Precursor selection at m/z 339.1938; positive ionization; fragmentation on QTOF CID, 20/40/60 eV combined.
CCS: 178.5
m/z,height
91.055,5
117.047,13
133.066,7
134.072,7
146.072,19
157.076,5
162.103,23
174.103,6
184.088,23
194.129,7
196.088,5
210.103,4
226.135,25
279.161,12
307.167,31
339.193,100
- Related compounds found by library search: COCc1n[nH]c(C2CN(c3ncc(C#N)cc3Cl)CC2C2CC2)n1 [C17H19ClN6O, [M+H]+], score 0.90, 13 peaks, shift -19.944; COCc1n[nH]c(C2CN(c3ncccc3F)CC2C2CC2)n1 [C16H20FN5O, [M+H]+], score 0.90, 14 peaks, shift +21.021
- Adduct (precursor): [M+H]+
- Empirical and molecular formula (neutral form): C18H22N6O
- Peak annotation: 307.167 C17H19N6+, 226.135 C14H16N3+, 184.088 C11H10N3+, 162.103 C9H12N3+, 146.072 C8H8N3+
- Which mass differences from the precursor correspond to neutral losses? CH4O (methanol) to 307.167
- Key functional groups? methoxy, nitrile, pyridine, pyrrolidine
- Write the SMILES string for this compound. COCc1n[nH]c(C2CN(c3nc(C#N)ccc3C)CC2C2CC2)n1
